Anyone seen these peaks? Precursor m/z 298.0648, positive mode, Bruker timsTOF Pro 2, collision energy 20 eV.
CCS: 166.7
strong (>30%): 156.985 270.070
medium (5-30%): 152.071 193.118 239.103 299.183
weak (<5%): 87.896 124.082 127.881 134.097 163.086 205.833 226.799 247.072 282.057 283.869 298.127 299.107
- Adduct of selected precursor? [M+H-NH3]+
- Give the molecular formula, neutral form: C14H16ClFN2O3
- Peak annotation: 270.070 C13H14ClFNO2+; 156.985 C7H3ClFO+
- Which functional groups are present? amide; methoxy; benzene ring; pyrrolidine; aryl fluoride; aryl chloride
- What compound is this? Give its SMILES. c1(F)cc(C(=O)N2CCCC2(COC)C(N)=O)ccc1Cl
